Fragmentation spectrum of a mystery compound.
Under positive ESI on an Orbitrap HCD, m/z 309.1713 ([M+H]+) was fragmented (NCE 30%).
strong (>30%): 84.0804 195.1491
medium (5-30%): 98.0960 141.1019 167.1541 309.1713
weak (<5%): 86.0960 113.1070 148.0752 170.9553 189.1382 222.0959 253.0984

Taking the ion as [M+H]+, the neutral mass is 309.1713 - 1.0073 = 308.1640 Da.
Elemental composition C15H21FN4O2 (-2.7 ppm, RDBE 7), picked from 12 formulas within 5 ppm.
Interpreting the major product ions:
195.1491 C11H19N2O+, loss of C4H3FN2O
167.1541 C10H19N2+, loss of C5H3FN2O2
141.1019 C7H13N2O+, loss of C8H9FN2O
98.0960 C6H12N+, loss of C9H10FN3O2
84.0804 C5H10N+, loss of C10H12FN3O2; tetrahydropyridinium (piperidine type)
Spectrum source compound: O=C1NCCCCC1N1CCC(Oc2ncc(F)cn2)CC1, C15H21FN4O2.
